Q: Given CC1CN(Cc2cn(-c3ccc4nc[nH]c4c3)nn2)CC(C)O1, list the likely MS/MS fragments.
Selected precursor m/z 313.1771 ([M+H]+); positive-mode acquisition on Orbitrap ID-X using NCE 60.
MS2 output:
dominant (30-100%): m/z 134.0596, 143.0600, 170.0709
intermediate (5-30%): m/z 70.0648 [C4H8N+], 80.0491 [C5H6N+], 110.0961 [C7H12N+], 116.0491, 128.1066 [C7H14NO+], 142.0522, 144.0552, 145.0505, 153.0443, 157.0630, 169.0632, 171.0549
minor (0-5%): m/z 89.0382
